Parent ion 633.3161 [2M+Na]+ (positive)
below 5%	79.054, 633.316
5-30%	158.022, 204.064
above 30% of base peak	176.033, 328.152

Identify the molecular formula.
C17H23NO4
Structure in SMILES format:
CCOC1CC(OC(=O)c2ccc(C)[nH]c2=O)C12CCCC2
Name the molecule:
3-ethoxyspiro[3.4]octan-1-yl 6-methyl-2-oxo-1,2-dihydropyridine-3-carboxylate
MS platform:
Bruker timsTOF Pro 2
Collision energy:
20/40/60 eV combined
CCS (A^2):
264.1
